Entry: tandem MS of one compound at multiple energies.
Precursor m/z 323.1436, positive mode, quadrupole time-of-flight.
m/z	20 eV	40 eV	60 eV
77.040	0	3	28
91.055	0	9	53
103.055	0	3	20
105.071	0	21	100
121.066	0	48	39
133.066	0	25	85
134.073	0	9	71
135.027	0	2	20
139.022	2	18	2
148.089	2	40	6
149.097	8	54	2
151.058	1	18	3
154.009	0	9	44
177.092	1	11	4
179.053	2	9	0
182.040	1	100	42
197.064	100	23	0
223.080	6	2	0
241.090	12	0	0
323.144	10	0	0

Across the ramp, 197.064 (C10H13O2S+) is the base peak at the low end and 105.071 (C8H9+) at the high end.
ADDUCT: [M+H]+
FORMULA: C16H22N2O3S
SMILES: S(=O)(=O)(c1ccc(OCC)c(C(C)(C)C)c1)n1ccc(C)n1
